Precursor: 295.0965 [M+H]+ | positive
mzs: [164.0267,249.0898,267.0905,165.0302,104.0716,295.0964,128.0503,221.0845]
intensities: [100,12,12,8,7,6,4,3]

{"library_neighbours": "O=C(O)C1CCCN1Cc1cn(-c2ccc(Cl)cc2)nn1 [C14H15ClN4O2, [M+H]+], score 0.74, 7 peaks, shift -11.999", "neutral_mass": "294.0884", "formula": "C13H15ClN4O2", "smiles": "CC(C(=O)O)N(C)Cc1cn(-c2ccc(Cl)cc2)nn1", "instrument": "Bruker timsTOF Pro 2", "collision_energy": "20 eV", "ccs": "171.3"}
